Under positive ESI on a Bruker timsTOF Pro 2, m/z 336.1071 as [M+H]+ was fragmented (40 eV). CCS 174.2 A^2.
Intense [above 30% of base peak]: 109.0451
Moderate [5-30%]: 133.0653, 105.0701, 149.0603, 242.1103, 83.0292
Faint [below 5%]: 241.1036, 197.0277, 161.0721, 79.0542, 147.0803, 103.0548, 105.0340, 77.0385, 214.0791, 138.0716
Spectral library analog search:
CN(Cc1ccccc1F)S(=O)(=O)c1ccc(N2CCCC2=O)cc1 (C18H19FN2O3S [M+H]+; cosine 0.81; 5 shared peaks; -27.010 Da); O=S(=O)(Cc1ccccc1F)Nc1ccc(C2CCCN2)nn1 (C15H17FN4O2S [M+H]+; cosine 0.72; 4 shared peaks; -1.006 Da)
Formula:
C17H18FNO3S
Q: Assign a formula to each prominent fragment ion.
133.0653 C9H9O+; 109.0451 C7H6F+; 105.0701 C8H9+
What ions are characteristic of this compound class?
109.0451 = fluorobenzyl
Structure, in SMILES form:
CN(Cc1cccc(F)c1)S(=O)(=O)c1ccc2c(c1)CCCO2
